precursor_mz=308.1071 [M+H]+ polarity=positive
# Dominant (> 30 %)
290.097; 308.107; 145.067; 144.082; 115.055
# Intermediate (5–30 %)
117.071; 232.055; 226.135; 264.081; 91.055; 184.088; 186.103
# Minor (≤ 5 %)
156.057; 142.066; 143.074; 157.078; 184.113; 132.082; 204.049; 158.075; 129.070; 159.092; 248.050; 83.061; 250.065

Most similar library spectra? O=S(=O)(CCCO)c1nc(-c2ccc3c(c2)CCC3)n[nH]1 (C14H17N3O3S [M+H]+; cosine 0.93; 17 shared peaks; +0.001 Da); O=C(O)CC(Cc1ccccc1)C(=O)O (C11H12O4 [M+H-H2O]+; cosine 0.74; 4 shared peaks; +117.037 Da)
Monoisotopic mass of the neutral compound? 307.0991
What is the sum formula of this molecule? C14H17N3O3S
Main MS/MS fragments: 290.097 C14H16N3O2S+; 117.071 C9H9+; 115.055 C9H7+
Predicted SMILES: CC(O)CS(=O)(=O)c1nc(-c2ccc3c(c2)CCC3)n[nH]1
Instrument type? Bruker timsTOF Pro 2
Which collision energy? stepped 20/40/60 eV
CCS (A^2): 174.7
